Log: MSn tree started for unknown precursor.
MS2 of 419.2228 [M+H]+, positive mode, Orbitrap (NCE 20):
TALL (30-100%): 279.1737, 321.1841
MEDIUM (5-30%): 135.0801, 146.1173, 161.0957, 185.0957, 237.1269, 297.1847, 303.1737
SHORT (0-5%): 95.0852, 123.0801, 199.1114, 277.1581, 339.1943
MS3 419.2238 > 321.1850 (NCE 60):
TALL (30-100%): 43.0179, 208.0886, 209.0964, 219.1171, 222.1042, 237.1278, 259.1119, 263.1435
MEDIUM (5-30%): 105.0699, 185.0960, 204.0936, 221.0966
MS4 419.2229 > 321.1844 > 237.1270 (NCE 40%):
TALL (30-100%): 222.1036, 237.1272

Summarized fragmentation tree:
C24H32FO5+ -(C2H7FO3)-> C22H25O2+ -(C5H8O)-> C17H17O+
1. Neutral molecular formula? C24H31FO5
2. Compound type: Lipids and lipid-like molecules > Steroids and steroid derivatives > Pregnane steroids
3. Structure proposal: CC(=O)OC1(C(C)=O)CCC2C3CC(C)C4=CC(=O)C=CC4(C)C3(F)C(O)CC21C
4. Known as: Fluorometholone acetate
